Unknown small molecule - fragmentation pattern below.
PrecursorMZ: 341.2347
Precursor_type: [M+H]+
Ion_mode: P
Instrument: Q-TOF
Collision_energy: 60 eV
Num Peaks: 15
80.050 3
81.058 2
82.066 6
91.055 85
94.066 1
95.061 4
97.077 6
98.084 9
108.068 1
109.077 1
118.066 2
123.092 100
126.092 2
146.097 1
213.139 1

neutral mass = 340.2263
precursor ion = C20H29N4O+
formula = C20H28N4O
groups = amide; tertiary amine; benzene ring; pyrazole
smiles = C1CCN(C(=O)C(C)n2nc(C)cc2C)CCN1Cc1ccccc1
